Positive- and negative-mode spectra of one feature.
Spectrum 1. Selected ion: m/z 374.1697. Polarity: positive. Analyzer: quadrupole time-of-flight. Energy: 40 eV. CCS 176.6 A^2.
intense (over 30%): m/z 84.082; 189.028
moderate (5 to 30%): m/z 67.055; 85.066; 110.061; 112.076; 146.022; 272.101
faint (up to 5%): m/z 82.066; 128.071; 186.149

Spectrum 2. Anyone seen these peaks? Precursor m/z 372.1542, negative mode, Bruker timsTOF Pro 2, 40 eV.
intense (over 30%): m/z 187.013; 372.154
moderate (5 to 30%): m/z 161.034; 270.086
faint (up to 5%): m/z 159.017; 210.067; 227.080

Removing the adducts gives 373.1624 from 374.1697 as [M+H]+, 373.1615 from 372.1542 as [M-H]-.
Q: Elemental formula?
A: C17H22F3N3O3
Q: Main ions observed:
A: from the [M-H]- precursor, 270.086 C12H11F3N3O-, 187.013 C7H2F3N2O-, 161.034 C6H4F3N2-, 159.017 C6H2F3N2-
Q: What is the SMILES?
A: O=C(Nc1cc(C(F)(F)F)ccn1)N1CCC(OCC2CCCO2)CC1
